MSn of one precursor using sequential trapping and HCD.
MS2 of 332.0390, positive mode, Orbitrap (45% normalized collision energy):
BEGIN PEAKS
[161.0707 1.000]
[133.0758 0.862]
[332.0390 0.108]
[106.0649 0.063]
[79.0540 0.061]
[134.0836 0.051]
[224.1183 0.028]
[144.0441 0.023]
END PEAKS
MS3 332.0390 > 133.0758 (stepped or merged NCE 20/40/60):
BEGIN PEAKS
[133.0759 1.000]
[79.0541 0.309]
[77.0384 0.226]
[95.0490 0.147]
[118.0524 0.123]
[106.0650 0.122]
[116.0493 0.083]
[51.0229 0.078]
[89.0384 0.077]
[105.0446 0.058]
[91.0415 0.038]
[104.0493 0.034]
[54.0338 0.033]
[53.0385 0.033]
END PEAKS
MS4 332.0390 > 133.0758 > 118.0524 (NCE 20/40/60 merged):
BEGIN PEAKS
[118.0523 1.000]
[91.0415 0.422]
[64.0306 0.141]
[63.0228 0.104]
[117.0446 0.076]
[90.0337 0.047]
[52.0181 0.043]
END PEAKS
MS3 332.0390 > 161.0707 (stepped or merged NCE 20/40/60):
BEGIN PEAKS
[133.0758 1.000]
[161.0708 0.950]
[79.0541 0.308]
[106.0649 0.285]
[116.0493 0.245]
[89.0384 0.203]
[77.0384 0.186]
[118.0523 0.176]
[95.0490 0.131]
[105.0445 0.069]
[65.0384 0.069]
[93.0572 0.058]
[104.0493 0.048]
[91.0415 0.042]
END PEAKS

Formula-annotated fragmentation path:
C15H15BrN3O+ -(C7H6BrNO)-> C8H9N2+ -(CH3)-> C7H6N2+
C15H15BrN3O+ -(C6H6BrN)-> C9H9N2O+
adduct	[M+H]+
formula	C15H14BrN3O
smiles	n1cnc2c(c1C(=O)Nc1ccccc1Br)CCCC2
